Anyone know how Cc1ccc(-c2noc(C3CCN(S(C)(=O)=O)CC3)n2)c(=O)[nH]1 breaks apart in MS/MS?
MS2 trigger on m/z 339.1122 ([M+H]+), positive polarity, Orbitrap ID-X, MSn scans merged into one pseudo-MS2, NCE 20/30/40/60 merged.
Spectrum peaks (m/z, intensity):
mz,intensity
53.0387,11
56.0495,16
84.0807,57
105.0447,23
108.0114,20
150.0662,100
162.0583,56
339.1117,19
